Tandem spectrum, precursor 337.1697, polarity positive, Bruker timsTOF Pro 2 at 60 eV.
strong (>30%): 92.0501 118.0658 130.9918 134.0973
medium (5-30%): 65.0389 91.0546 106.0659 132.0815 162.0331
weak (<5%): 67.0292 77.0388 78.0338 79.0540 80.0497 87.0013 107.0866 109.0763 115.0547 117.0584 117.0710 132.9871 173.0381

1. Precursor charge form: [M+H]+
2. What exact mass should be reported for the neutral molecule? 336.1620
3. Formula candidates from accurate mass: C16H24N4O2S (+1.3 ppm), C14H26FN2O4P (+3.0 ppm), C18H22F2N2O2 (-7.5 ppm); 42 CHNOPSFCl formulas within 10 ppm
4. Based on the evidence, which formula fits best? C16H24N4O2S
5. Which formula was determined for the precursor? C16H25N4O2S+
6. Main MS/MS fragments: 162.0331 C4H8N3O2S+, 134.0973 C9H12N+, 132.0815 C9H10N+, 130.9918 C3H3N2O2S+, 118.0658 C8H8N+, 106.0659 C7H8N+, 92.0501 C6H6N+, 65.0389 C5H5+
7. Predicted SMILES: O=S(=O)(c1cn(C(C)C)cn1)N(C)C(c1cccnc1)C(C)C
